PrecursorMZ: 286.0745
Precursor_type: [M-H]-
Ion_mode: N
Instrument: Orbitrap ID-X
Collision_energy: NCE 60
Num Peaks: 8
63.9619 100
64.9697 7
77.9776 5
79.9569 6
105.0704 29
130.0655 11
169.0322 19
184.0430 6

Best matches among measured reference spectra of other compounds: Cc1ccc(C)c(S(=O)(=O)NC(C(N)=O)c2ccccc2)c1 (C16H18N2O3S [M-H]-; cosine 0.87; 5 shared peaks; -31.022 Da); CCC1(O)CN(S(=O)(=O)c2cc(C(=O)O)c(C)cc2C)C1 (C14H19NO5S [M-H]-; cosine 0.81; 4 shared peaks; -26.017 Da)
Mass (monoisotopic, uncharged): 287.0827
Neutral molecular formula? C12H17NO5S
Annotated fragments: 184.0430 C8H10NO2S-; 169.0322 C8H9O2S-; 105.0704 C8H9-; 64.9697 HO2S-; 63.9619 O2S-
Structure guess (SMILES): COCC(NS(=O)(=O)c1ccc(C)cc1C)C(=O)O
